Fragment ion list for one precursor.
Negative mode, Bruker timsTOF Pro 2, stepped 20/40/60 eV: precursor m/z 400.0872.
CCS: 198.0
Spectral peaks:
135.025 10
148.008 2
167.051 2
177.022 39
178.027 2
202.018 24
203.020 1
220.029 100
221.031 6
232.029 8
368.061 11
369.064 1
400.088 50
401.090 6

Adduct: [M-H]-
Formula: C20H17ClFN3O3
Groups: ester, amide, methoxy, benzene ring, pyrazole, aryl fluoride, aryl chloride
Name: methyl 3-{[3-(4-chlorophenyl)-1H-pyrazol-4-yl]formamido}-2-(4-fluorophenyl)propanoate
Smiles: COC(=O)C(CNC(=O)c1c[nH]nc1-c1ccc(Cl)cc1)c1ccc(F)cc1
